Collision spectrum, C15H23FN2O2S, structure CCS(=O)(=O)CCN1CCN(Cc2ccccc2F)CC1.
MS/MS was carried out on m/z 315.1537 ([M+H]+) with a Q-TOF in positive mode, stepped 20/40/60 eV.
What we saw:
        mass        Abund
      70.065            4
      83.029            8
      83.060            4
      84.068           12
     109.045           86
     113.108           12
     152.087            7
     164.078            9
     195.130            4
     205.101            4
     207.129            7
     315.154          100
